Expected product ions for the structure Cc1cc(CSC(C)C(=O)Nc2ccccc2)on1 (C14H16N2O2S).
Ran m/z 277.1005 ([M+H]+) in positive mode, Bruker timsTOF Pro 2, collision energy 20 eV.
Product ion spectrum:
Peak,Ion m/z,height
1,156.049,100
2,184.043,26
3,96.045,22
4,87.027,19
5,82.065,18
6,94.066,15
7,128.054,14
8,115.022,14
9,97.052,8
10,128.017,8
11,150.092,6
12,158.045,6
